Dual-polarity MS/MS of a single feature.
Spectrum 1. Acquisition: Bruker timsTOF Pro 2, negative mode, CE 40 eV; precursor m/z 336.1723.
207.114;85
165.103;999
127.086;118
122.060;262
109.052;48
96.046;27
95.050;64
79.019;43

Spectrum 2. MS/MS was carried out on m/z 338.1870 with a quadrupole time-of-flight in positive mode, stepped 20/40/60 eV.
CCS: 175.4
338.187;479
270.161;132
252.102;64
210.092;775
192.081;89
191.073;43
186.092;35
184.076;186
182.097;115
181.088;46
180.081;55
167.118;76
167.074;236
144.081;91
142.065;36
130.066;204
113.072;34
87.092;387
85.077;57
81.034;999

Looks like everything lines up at 337.1796 from 336.1723 as [M-H]-; 337.1797 from 338.1870 as [M+H]+ neutral.
1. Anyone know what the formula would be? C20H23N3O2
2. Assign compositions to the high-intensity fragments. from the [M+H]+ precursor, 210.092 C14H12NO+; 184.076 C12H10NO+; 130.066 C9H8N+; 87.092 C4H11N2+; 81.034 C5H5O+
3. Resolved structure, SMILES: c1ccc2[nH]cc(CCC(=O)N3CCN(Cc4ccco4)CC3)c2c1
4. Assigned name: 1-{4-[(furan-2-yl)methyl]piperazin-1-yl}-3-(1H-indol-3-yl)propan-1-one
